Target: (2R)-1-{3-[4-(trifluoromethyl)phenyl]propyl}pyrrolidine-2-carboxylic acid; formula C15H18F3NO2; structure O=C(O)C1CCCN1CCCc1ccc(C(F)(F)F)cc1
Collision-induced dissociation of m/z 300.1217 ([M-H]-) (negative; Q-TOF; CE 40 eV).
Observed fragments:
+++, 30-100%: [114.0555 282.1125]
++, 5-30%: [110.0621 254.0788 300.1189]
